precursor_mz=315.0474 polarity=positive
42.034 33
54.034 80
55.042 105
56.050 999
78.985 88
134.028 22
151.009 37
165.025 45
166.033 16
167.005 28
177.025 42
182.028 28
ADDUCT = [M+H]+
NEUTRAL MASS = 314.0395
CANDIDATE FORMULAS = C12H14N2O4S2 (+2.0 ppm), C8H15Cl2F3N2O3 (-3.4 ppm), C15H10F4OS (+4.1 ppm), C9H13ClF2N4O2S (-4.6 ppm); 45 CHNOPSFCl formulas within 5 ppm
FORMULA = C12H14N2O4S2
SMILES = COc1cccc2sc(OC3CN(S(C)(=O)=O)C3)nc12
INSTRUMENT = Orbitrap ID-X
COLLISION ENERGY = NCE 60%
